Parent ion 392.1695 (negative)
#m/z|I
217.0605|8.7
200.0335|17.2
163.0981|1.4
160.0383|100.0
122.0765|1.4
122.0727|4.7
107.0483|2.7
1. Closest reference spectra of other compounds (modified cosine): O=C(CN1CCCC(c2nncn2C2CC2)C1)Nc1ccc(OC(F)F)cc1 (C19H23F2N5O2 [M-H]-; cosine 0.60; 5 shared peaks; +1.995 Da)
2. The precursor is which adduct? [M-H]-
3. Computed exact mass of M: 393.1776
4. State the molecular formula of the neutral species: C19H22F3N5O
5. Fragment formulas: 217.0605 C9H8F3N2O-; 200.0335 C9H5F3NO-; 160.0383 C7H5F3N-
6. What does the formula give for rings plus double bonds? 10
7. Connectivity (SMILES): O=C(CN1CCCC(c2nncn2C2CC2)C1)Nc1cccc(C(F)(F)F)c1
8. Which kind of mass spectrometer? Bruker timsTOF Pro 2
9. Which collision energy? 60 eV
10. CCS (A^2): 187.7
